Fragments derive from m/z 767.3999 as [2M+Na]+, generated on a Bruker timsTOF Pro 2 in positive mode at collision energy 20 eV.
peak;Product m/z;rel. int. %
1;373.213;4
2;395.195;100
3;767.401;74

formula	C21H28N2O4
